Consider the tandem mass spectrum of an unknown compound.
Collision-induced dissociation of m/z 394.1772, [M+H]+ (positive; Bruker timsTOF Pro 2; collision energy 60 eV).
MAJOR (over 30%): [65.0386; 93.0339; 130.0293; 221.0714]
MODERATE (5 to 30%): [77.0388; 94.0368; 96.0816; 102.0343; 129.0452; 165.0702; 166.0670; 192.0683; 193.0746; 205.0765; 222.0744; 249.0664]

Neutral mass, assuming [M+H]+: 394.1772 - 1.0073 = 393.1699 Da.
For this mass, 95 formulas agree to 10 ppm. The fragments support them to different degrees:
C12H24FN9O3S -1.9 ppm, 79%
C22H23N3O4 +2.7 ppm, 91%
C13H28N7O3PS -3.2 ppm, 79%
C20H20FN7O -3.6 ppm, 89%
The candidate C22H23N3O4 wins on explained fragment intensity; error +2.7 ppm, RDBE 13.
Annotated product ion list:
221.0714 C14H9N2O+, loss of C8H15NO3
205.0765 C14H9N2+, loss of C8H15NO4
192.0683 C13H8N2+, loss of C9H16NO4
130.0293 C8H4NO+, loss of C14H20N2O3
129.0452 C8H5N2+, loss of C14H19NO4
93.0339 C6H5O+, loss of C16H19N3O3
65.0386 C5H5+, loss of C17H19N3O4
Proposed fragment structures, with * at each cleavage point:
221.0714 *c1nn(-c2ccccc2)c(=O)c2ccccc12
Hence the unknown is COCC1(O)CCN(C(=O)c2nn(-c3ccccc3)c(=O)c3ccccc23)CC1, corresponding to C22H23N3O4.
